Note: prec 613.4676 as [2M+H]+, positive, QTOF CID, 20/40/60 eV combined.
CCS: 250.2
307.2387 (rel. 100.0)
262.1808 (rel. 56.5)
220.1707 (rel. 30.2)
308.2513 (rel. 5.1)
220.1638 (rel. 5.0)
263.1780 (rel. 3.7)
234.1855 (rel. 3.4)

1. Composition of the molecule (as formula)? C18H30N2O2
2. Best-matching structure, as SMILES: CCNC(=O)CC12CC3CC(C1)CC(CC(=O)NCC)(C3)C2
